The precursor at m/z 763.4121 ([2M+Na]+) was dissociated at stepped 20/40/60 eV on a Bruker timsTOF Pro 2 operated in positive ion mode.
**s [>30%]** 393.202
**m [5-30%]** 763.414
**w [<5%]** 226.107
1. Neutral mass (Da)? 370.2117
2. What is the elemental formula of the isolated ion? C38H52N12NaO4+
3. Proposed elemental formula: C19H26N6O2
4. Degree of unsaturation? 10
5. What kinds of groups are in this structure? amide; tertiary amine; pyrrolidine; pyrazole; pyrimidine
6. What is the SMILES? Cc1cc(C)nc(-n2nc(C)cc2NC(=O)CN2CCC3(CCOC3)C2)n1
7. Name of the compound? N-[1-(4,6-dimethylpyrimidin-2-yl)-3-methyl-1H-pyrazol-5-yl]-2-{2-oxa-7-azaspiro[4.4]nonan-7-yl}acetamide
